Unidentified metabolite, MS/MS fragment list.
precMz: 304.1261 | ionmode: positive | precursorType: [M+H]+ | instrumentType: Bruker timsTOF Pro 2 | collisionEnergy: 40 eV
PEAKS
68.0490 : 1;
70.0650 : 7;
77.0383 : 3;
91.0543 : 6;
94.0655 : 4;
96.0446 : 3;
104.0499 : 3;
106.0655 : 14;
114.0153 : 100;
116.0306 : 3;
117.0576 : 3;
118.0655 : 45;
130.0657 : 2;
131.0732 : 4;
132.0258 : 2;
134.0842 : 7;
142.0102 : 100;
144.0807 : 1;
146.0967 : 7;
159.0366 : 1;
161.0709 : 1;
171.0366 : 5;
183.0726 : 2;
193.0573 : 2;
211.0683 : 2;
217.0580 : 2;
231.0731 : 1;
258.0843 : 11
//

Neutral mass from [M+H]+: 304.1261 - 1.0073 = 303.1188 Da.
Mass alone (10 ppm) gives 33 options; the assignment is C16H15F2N3O, error +1.7 ppm, RDBE 10.
So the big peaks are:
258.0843 C14H10F2N3+, loss of C2H6O
142.0102 C6H2F2NO+, loss of C10H14N2
118.0655 C8H8N+, loss of C8H8F2N2O
114.0153 C5H2F2N+, loss of C11H14N2O
106.0655 C7H8N+, loss of C9H8F2N2O
Substructures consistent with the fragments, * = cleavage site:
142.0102 *C(=O)c1ncc(F)cc1F
114.0153 *c1ncc(F)cc1F
106.0655 *C(*)Nc1ccccc1
Pretty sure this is O=C(c1ncc(F)cc1F)N1CCC(Nc2ccccc2)C1 - formula checks out as C16H15F2N3O.
